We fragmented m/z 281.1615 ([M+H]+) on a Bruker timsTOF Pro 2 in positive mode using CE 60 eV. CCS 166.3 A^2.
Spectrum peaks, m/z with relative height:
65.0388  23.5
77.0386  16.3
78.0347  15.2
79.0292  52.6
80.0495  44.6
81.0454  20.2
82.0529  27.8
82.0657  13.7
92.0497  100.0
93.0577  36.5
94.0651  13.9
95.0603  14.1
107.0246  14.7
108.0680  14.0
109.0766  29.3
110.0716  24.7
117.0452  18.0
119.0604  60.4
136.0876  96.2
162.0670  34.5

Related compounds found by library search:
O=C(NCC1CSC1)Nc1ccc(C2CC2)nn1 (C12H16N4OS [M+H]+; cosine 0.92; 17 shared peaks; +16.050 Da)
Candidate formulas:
C13H20N4O3 (+2.4 ppm), C12H25ClN2O3 (-4.1 ppm), C11H17FN8 (-6.4 ppm); 12 CHNOPSFCl formulas within 10 ppm
Elemental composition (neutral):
C13H20N4O3
Major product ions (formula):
136.0876 C7H10N3+; 119.0604 C7H7N2+; 92.0497 C6H6N+; 80.0495 C5H6N+; 79.0292 C4H3N2+
Double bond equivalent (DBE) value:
6
Can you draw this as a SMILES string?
CC(CO)(CO)CNC(=O)Nc1ccc(C2CC2)nn1
